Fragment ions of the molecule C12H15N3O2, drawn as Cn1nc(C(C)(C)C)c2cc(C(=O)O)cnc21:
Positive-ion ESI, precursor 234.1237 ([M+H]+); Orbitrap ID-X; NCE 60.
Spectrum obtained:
strong (>30%): 204.0766 [C10H10N3O2+] 218.0923 [C11H12N3O2+]
medium (5-30%): 41.0385 [C3H5+] 57.0697 [C4H9+] 178.0610 [C8H8N3O2+] 219.1002 [C11H13N3O2+]
weak (<5%): 105.0445 119.0602 160.0868 [C9H10N3+] 174.1026 [C10H12N3+] 206.1287 [C11H16N3O+] 234.1236 [C12H16N3O2+]
